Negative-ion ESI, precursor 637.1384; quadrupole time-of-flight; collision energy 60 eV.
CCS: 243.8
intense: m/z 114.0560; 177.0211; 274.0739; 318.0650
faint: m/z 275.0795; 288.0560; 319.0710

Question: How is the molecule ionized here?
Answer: [2M-H]-
Question: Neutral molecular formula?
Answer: C15H14ClN3O3
Question: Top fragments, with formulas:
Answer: 318.0650 C15H13ClN3O3-; 114.0560 C5H8NO2-
Question: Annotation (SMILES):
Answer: O=C(O)C1CCN(C(=O)c2c[nH]nc2-c2cccc(Cl)c2)C1
